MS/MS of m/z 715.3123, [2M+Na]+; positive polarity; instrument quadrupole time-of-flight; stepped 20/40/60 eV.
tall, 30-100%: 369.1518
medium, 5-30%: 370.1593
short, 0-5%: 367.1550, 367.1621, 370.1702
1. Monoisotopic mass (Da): 346.1617
2. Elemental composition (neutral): C15H21F3N4O2
